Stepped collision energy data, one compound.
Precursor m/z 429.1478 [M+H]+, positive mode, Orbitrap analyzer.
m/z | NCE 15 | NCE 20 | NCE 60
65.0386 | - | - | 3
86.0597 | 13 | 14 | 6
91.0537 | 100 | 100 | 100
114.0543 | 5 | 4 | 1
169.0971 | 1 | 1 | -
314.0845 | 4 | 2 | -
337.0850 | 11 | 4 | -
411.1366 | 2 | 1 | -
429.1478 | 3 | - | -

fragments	337.0850 C15H17N2O5S+; 91.0537 C7H7+; 86.0597 C4H8NO+
formula	C22H24N2O5S
smiles	CCN1C(C(=O)N2CCOCC2)=C(OCc2ccccc2)c2ccccc2S1(=O)=O
